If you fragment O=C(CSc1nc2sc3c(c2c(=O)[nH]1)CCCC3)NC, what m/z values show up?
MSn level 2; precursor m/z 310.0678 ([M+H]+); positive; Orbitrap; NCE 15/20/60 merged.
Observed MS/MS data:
# peak_mz RelativeIntensity
122.006 0.03
163.021 0.02
164.016 0.04
192.048 0.89
210.058 0.18
251.031 0.04
279.026 1.00
310.068 0.07
